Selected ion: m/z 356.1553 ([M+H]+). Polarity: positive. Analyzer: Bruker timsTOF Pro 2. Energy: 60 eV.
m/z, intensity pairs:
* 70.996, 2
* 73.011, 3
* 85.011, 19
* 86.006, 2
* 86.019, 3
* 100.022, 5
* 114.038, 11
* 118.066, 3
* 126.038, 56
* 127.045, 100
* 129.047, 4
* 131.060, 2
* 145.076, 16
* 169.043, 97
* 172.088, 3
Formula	C18H21N5OS
Smiles	c1(C)nc(C)sc1CNC(=O)N1CCN(c2ccccc2C#N)CC1
Name	4-(2-cyanophenyl)-N-[(2,4-dimethyl-1,3-thiazol-5-yl)methyl]piperazine-1-carboxamide
